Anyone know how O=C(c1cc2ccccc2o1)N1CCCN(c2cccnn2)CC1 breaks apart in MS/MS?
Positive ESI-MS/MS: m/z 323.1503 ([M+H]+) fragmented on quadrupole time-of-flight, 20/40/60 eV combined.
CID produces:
145.0293 100
323.1508 88
89.0390 28
136.0877 12
205.1087 12
108.0563 10
202.0870 7
134.0719 4
122.0725 4
162.1029 3
177.0776 2
CCS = 171.6
